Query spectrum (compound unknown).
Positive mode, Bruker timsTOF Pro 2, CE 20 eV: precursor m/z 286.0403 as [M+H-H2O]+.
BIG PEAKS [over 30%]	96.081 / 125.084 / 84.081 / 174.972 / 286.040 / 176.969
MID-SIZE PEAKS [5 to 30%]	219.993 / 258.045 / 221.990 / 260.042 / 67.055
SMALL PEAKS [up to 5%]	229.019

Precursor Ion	C13H14Cl2NO2+
Fragments	219.993 C8H8Cl2NO2+; 174.972 C7H5Cl2O+; 125.084 C7H11NO+; 96.081 C6H10N+; 84.081 C5H10N+
Formula	C13H15Cl2NO3
Rdbe	6
Groups	amide; alcohol; benzene ring; aryl chloride
Smiles	O=C(COc1ccc(Cl)cc1Cl)NCC1(CO)CC1
